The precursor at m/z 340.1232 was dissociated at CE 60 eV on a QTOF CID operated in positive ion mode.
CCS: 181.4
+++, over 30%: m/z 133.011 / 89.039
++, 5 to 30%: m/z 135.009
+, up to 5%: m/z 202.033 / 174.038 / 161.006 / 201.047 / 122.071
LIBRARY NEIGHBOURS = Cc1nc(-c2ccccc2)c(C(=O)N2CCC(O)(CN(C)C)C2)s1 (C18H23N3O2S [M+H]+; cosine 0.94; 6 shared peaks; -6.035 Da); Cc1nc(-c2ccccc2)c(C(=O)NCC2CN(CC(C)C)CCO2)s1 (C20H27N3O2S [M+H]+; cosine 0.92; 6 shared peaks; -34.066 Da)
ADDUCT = [M+H]+
NEUTRAL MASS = 339.1154
FORMULA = C17H17N5OS
NAME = 2-methyl-4-phenyl-N-{2-[(pyrimidin-2-yl)amino]ethyl}-1,3-thiazole-5-carboxamide
SMILES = c1cccc(-c2nc(C)sc2C(=O)NCCNc2ncccn2)c1
